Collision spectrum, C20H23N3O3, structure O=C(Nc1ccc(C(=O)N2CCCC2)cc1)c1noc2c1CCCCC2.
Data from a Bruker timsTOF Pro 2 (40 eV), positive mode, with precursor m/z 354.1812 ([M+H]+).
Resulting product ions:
s over 30%:
146.024 [C8H4NO2+]	164.071 [C9H10NO2+]	217.098 [C12H13N2O2+]	283.108 [C16H15N2O3+]
m 5 to 30%:
98.060 [C5H8NO+]	120.045 [C7H6NO+]	121.029 [C7H5O2+]	190.110 [C11H14N2O+]	354.181 [C20H24N3O3+]
CCS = 196.6
